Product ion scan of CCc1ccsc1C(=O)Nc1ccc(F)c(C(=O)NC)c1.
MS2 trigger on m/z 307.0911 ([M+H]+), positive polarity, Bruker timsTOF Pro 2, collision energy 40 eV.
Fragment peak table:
+++ [over 30%]: [139.0218]
++ [5 to 30%]: [97.0110	111.0267	147.0555	164.0151	276.0490]
+ [up to 5%]: [77.0387	85.0103	121.0107	137.0059	141.0176]
Collision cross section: 173.4
